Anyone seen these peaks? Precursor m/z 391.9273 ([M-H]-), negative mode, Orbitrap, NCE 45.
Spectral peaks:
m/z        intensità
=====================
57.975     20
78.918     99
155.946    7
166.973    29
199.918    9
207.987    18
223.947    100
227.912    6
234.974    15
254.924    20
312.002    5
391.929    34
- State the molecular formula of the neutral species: C15H9BrClN3OS
- Composition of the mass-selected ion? C15H8BrClN3OS-
- Fragment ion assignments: 312.002 C15H7ClN3OS-, 234.974 C10H4ClN2OS-, 155.946 C5H3BrN-
- Neutral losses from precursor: BrH (hydrogen bromide) to 312.002
- Output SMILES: O=C(Nc1nc(-c2ccc(Cl)cc2)cs1)c1cncc(Br)c1
